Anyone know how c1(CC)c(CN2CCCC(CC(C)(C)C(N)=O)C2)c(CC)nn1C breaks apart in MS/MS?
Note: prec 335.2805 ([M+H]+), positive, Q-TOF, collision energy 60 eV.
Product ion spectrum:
<mz>151.1237 123.0922 136.1001 135.0925 121.0764 70.0652 82.0649 109.0765 80.0496 81.0573 94.0652 108.0811 95.0609 96.0807</mz>
<height>100 50 26 16 13 9 5 4 3 3 2 2 2 2</height>
<label>"C9H15N2+" "C7H11N2+" "C8H12N2+" "C8H11N2+" "C7H9N2+" "C4H8N+" "C5H8N+" "C6H9N2+" "C5H6N+" "C5H7N+" "C6H8N+" "C7H10N+" "" "C6H10N+"</label>
